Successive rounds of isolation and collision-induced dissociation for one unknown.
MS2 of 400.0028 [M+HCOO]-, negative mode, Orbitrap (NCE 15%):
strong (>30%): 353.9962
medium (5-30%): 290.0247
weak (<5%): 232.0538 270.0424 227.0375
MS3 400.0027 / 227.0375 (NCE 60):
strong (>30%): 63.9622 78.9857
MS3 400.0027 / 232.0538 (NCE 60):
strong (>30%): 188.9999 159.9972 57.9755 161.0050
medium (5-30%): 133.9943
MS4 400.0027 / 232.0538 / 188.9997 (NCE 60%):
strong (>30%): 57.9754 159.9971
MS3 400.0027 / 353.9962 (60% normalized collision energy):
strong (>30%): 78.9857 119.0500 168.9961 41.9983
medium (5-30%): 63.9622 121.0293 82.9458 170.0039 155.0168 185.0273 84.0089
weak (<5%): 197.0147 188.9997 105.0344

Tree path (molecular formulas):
C13H16Cl2NO7S-, minus C3H5Cl2NO3 gives C10H11O4S-
C13H16Cl2NO7S-, minus CH2O2 gives C12H14Cl2NO5S-
FORMULA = C12H15Cl2NO5S
CLASS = Benzenesulfonyl compounds
NAME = thiamphenicol
SMILES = CS(=O)(=O)c1ccc(C(O)C(CO)NC(=O)C(Cl)Cl)cc1
